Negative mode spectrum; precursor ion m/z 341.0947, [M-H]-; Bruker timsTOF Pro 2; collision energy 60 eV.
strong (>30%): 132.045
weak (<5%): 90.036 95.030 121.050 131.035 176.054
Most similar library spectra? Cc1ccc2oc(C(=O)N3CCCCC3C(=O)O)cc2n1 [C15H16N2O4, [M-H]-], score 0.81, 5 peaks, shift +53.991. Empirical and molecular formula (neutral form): C18H15FN2O4. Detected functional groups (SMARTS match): carboxylic acid, amide, benzene ring, pyridine, furan, aryl fluoride. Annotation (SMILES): Cc1ccc2oc(C(=O)NC(CC(=O)O)c3ccc(F)cc3)cc2n1.
